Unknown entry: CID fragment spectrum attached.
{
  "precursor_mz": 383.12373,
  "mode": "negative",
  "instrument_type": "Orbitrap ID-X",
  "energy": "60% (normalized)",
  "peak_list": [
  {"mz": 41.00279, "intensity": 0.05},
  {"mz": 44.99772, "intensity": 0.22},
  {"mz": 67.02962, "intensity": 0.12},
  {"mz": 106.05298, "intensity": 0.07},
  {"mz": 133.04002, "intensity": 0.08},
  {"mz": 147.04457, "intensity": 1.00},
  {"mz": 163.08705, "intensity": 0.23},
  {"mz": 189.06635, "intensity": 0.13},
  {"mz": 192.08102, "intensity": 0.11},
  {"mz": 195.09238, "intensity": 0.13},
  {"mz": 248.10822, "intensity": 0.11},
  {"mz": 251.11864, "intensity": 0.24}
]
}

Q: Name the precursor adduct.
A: [M+HCOO]-
Q: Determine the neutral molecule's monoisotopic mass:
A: 338.1267
Q: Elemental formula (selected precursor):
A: C20H19N2O6-
Q: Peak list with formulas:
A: 251.11864 C16H15N2O-, 189.06635 C10H9N2O2-, 163.08705 C9H11N2O-, 147.04457 C9H7O2-, 44.99772 CHO2-
Q: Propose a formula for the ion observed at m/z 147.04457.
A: C9H7O2-
Q: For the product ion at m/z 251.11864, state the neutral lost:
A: C4H4O5
Q: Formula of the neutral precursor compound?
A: C19H18N2O4
Q: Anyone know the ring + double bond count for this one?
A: 12
Q: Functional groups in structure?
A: lactone, amide, benzene ring
Q: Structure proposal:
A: CCC(=O)Nc1ccc(NC(=O)CC2OC(=O)c3ccccc32)cc1
